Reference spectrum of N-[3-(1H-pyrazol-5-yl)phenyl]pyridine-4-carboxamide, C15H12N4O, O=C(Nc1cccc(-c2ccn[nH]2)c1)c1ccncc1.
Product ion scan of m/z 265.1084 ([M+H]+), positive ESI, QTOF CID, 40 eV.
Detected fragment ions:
78.035; 99 "C5H4N+"
79.043; 100 "C5H5N+"
96.045; 31
106.030; 94 "C6H4NO+"
115.056; 12
116.051; 24
130.066; 22
143.061; 14 "C9H7N2+"
159.080; 27
186.067; 22 "C10H8N3O+"
208.100; 8
209.108; 28
237.102; 7
237.114; 12 "C14H13N4+"
247.098; 13 "C15H11N4+"
265.109; 25 "C15H13N4O+"
CCS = 163.9
